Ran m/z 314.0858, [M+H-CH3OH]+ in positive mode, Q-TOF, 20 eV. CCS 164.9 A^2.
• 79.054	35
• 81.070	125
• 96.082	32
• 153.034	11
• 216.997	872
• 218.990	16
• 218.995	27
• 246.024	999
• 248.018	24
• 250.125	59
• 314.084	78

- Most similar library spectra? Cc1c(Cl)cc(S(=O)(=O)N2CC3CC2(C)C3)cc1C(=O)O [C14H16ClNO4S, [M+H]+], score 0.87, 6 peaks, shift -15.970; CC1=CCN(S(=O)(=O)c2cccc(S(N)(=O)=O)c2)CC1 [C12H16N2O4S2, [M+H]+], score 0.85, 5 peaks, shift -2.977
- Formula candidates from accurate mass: C15H20FNO5S (+0.3 ppm), C10H18ClF6N3O (+1.4 ppm), C10H23N3O6S2 (+5.5 ppm), C10H18ClF2N5O4 (+9.3 ppm); 71 CHNOPSFCl formulas within 10 ppm
- Which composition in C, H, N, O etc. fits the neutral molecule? C15H20FNO5S
- Formula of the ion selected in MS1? C14H17FNO4S+
- Output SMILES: COC1CC(CCNS(=O)(=O)c2cc(C)cc(C(=O)O)c2F)C1
